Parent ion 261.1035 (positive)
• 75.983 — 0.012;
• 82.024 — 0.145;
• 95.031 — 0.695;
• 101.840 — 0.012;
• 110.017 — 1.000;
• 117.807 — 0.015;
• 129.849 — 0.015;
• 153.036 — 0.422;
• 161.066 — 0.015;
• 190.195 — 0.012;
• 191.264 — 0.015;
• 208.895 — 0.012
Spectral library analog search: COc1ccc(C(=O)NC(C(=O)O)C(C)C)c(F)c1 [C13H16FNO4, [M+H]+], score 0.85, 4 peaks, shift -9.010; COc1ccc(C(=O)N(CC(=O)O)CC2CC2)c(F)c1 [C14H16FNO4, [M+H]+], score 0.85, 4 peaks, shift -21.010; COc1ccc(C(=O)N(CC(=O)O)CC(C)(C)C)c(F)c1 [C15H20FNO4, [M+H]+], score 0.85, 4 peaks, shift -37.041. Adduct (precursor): [M+H]+. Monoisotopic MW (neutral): 260.0961. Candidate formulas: C14H13FN2O2 (+0.5 ppm), C15H17O2P (-1.5 ppm), C7H18FN2O5P (+9.6 ppm), C12H12F4N2 (+9.9 ppm); 24 CHNOPSFCl formulas within 10 ppm. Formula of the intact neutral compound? C14H13FN2O2. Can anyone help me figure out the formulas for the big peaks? 153.036 C8H6FO2+; 110.017 C6H3FO+; 95.031 C6H4F+. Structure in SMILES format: COc1ccc(C(=O)NCc2ccccn2)c(F)c1. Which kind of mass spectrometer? Bruker timsTOF Pro 2. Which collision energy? 60 eV. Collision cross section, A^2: 151.7.
